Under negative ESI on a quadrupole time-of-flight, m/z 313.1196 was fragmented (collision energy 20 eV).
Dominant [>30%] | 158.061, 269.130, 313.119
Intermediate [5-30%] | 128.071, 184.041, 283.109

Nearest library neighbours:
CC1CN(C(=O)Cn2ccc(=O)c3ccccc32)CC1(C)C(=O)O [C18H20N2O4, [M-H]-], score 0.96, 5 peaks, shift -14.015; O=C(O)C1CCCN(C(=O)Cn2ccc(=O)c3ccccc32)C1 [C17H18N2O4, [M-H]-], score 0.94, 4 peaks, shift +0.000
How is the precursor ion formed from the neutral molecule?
[M-H]-
Which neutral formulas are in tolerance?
C17H18N2O4 (+0.7 ppm), C11H24Cl2N4O2 (-2.4 ppm), C14H22ClF3O2 (+2.7 ppm), C12H19ClN6O2 (+3.4 ppm), C10H15FN8O3 (+5.6 ppm); 50 CHNOPSFCl formulas within 10 ppm
What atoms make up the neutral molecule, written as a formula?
C17H18N2O4
Assign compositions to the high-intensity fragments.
283.109 C16H15N2O3-; 269.130 C16H17N2O2-; 184.041 C11H6NO2-; 158.061 C10H8NO-; 128.071 C6H10NO2-
Tentative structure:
CC1(C(=O)O)CCN(C(=O)Cn2ccc(=O)c3ccccc32)C1
